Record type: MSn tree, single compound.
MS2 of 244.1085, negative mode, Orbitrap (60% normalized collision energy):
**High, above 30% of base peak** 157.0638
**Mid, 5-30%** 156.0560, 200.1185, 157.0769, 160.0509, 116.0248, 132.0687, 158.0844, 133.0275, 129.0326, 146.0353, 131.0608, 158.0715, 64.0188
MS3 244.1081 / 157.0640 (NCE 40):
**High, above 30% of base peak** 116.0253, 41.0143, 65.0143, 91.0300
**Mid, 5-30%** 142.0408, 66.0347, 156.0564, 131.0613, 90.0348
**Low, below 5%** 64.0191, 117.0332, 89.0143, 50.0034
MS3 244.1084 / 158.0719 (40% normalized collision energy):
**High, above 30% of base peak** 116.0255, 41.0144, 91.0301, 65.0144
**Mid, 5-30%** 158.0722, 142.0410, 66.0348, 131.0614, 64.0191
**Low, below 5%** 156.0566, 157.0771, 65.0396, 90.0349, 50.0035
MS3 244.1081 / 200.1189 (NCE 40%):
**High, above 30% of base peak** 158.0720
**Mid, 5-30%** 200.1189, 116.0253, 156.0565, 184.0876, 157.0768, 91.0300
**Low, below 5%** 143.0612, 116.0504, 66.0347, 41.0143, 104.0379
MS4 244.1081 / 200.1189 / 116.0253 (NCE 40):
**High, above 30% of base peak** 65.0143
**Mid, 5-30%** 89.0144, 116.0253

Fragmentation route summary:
C13H14N3O2-, minus C4H7O2 gives C9H7N3-
C13H14N3O2-, minus C4H6O2 gives C9H8N3-
C13H14N3O2-, minus CO2 gives C12H14N3-, minus C6H12 gives C6H2N3-
Adduct	[M-H]-
Formula	C13H15N3O2
Smiles	c1(C(=O)O)cc(C2CC2)nc2c1cnn2C(C)C
